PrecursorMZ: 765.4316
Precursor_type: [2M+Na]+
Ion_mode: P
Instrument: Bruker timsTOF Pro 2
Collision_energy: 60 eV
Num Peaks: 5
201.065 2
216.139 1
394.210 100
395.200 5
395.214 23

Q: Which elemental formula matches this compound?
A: C21H29N3O3
Q: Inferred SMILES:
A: CCc1ccc(C2CCCCCN2C(=O)CCc2c(C)nc(C)[nH]c2=O)o1
